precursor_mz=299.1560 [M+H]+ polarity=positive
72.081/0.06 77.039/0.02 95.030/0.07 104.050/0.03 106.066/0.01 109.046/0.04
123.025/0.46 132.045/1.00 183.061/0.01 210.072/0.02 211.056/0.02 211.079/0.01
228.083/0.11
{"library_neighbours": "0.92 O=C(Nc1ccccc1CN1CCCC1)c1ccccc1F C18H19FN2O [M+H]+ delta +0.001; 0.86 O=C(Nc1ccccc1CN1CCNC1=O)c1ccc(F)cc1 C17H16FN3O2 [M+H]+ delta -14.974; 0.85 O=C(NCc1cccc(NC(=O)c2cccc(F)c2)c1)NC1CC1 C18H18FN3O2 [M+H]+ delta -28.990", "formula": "C18H19FN2O", "fragments": "228.083 C14H11FNO+, 132.045 C8H6NO+, 123.025 C7H4FO+, 109.046 C7H6F+, 95.030 C6H4F+, 72.081 C4H10N+", "neutral_losses": "C4H9N (pyrrolidine) to 228.083", "smiles": "c1cc(F)cc(C(=O)Nc2ccccc2CN2CCCC2)c1", "instrument": "Bruker timsTOF Pro 2", "collision_energy": "40 eV", "ccs": "169.7"}
